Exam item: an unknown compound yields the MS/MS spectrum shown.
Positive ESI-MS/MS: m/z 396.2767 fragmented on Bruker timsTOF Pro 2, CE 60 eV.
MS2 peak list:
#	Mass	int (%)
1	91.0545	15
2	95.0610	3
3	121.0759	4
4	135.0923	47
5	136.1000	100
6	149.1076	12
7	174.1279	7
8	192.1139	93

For [M+H]+ the neutral molecule weighs 396.2767 - 1.0073 = 395.2694.
Got 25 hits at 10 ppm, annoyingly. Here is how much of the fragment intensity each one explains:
C20H34FN5O2 -0.6 ppm, 100%
C21H38N3O2P -1.9 ppm, 100%
C23H33N5O +2.3 ppm, 100%
C22H38ClN3O -2.3 ppm, 100%
Rather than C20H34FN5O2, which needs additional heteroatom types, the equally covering C23H33N5O is selected (+2.3 ppm, RDBE 10).
Working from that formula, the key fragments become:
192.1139 C10H14N3O+, loss of C13H20N2
149.1076 C9H13N2+, loss of C14H21N3O
136.1000 C8H12N2+, loss of C15H22N3O
135.0923 C8H11N2+, loss of C15H23N3O
91.0545 C7H7+, loss of C16H27N5O; benzyl/tropylium
The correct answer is 1-(1-benzylpiperidin-3-yl)-1-methyl-3-({2-methyl-5H,6H,7H,8H-imidazo[1,2-a]pyridin-8-yl}methyl)urea, C23H33N5O, SMILES Cc1cn2c(n1)C(CNC(=O)N(C)C1CCCN(Cc3ccccc3)C1)CCC2.
